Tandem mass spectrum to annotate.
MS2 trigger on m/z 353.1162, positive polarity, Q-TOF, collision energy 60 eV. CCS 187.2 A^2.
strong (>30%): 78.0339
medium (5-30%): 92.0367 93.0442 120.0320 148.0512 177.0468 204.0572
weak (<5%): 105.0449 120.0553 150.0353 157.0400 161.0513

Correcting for [M+H]+, the parent compound comes out at 353.1162 - 1.0073 = 352.1089 Da.
Formula: C17H13FN6O2, +1.5 ppm, RDBE 14 (one of 100 candidates at 10 ppm).
Sub-formulas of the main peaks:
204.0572 C10H7FN3O+, loss of C7H7N3O
161.0513 C9H6FN2+, loss of C8H8N4O2
150.0353 C8H5FNO+, loss of C9H9N5O
120.0553 C6H6N3+, loss of C11H8FN3O2
Fragment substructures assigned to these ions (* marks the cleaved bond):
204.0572 *C(=O)Nc1ccc(-n2cccn2)c(F)c1
161.0513 *c1ccc(-n2cccn2)c(F)c1
150.0353 *CC(=O)Nc1ccc(*)c(F)c1
The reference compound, O=C(Cn1nc2ccccn2c1=O)Nc1ccc(-n2cccn2)c(F)c1, has the formula C17H13FN6O2.
Isomers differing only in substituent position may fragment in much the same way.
